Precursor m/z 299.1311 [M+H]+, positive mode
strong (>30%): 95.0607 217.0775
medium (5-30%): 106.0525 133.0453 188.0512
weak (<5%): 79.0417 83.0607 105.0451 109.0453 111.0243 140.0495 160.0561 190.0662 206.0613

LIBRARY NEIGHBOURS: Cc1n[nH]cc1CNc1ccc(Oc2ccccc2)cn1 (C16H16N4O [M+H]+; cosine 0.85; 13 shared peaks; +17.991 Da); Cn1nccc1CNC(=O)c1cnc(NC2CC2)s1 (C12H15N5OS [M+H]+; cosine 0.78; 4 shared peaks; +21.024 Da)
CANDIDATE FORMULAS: C8H17ClF2N8 (+1.8 ppm), C16H15FN4O (+2.8 ppm), C11H18N6O2S (+8.8 ppm); 32 CHNOPSFCl formulas within 10 ppm
FORMULA: C16H15FN4O
PRECURSOR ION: C16H16FN4O+
SMILES: C(Nc1ccc(Oc2ccc(F)cc2)cn1)c1cnn(C)c1
INSTRUMENT: Bruker timsTOF Pro 2
COLLISION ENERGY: 40 eV
CCS: 171.2
